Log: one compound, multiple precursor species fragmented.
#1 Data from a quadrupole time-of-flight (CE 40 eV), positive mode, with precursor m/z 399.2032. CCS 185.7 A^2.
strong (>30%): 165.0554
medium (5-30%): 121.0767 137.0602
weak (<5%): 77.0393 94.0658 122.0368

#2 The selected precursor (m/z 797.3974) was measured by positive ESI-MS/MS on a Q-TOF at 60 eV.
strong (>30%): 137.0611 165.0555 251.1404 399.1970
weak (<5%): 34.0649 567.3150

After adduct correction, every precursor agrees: 398.1959 from 399.2032 as [M+H]+, 398.1951 from 797.3974 as [2M+H]+.
Deduce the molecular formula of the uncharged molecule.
C21H26N4O4
Which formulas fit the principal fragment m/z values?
from the [M+H]+ precursor, 165.0554 C9H9O3+, 137.0602 C8H9O2+, 121.0767 C7H9N2+
SMILES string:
COc1ccc(C(=O)N2CCN(C(=O)C3CCc4[nH]ncc4C3)CC2)cc1OC
Substance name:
5-[4-(3,4-dimethoxybenzoyl)piperazine-1-carbonyl]-4,5,6,7-tetrahydro-1H-indazole
